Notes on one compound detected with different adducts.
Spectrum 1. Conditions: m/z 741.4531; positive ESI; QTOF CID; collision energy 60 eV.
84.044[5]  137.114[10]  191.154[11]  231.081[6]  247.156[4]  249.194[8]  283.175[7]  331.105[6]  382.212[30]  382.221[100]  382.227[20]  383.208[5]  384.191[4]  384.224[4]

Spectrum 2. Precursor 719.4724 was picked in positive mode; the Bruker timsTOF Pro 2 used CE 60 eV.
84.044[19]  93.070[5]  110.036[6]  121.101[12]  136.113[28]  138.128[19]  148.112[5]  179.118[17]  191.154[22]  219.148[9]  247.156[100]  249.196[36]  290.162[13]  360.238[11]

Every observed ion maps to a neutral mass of 359.2319 from 741.4531 as [2M+Na]+, 359.2326 from 719.4724 as [2M+H]+.
{"formula": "C19H29N5O2", "fragments": "from the [2M+H]+ precursor, 249.196 C15H25N2O+; 247.156 C13H19N4O+; 191.154 C12H19N2+; 138.128 C9H16N+; 136.113 C9H14N+", "smiles": "Cc1n[nH]nc1C(=O)N1CCCC2C(NC(=O)CC3(C)CC3)C(C)(C)C21"}
